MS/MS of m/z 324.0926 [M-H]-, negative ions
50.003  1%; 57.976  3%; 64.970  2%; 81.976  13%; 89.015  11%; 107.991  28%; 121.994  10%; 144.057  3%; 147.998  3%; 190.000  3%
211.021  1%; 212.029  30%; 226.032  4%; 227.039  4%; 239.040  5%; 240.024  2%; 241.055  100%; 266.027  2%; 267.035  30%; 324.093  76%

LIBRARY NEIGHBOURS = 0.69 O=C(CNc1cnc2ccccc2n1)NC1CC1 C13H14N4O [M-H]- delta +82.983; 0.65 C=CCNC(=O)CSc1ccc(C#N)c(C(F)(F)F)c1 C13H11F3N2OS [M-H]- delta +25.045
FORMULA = C16H15N5OS
SMILES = O=C(CNc1nc(-c2ccccn2)nc2sccc12)NC1CC1
INSTRUMENT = Orbitrap ID-X, MSn scans merged into one pseudo-MS2
COLLISION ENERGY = merged NCE 20/30/40/60
